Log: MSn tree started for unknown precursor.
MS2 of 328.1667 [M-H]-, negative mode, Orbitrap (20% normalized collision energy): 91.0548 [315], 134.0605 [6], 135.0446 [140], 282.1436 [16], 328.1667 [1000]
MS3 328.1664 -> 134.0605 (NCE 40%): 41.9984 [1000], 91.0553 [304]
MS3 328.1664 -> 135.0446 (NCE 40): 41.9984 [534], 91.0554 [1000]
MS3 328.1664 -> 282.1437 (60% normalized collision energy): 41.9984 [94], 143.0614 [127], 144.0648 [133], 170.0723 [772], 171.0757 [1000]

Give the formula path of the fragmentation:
C18H22N3O3- -(C10H14N2O2)-> C8H8NO-
C18H22N3O3- -(C10H15N3O)-> C8H7O2-
FORMULA: C18H23N3O3
SMILES: c1ccc(C(=O)O)cc1CC(=O)NC(CC)c1c(C)nn(C)c1C
